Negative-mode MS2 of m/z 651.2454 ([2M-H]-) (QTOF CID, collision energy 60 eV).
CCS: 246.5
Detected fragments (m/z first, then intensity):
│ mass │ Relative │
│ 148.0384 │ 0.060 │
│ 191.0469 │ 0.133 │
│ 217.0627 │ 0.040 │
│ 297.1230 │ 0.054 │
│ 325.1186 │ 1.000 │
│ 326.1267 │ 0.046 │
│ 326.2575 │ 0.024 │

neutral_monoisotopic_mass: 326.1267
What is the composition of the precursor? C36H35N4O8-
Formula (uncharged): C18H18N2O4
Enter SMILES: C(=O)(NC(C)Cc1ccc(O)cc1)c1ccc2c(c1)OCC(=O)N2
